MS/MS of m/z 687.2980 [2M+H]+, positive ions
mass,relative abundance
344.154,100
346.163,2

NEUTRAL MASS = 343.1467
FORMULA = C17H21N5OS
FRAGMENTS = 344.154 C17H22N5OS+
INSTRUMENT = Bruker timsTOF Pro 2
COLLISION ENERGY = 20 eV
CCS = 245.9
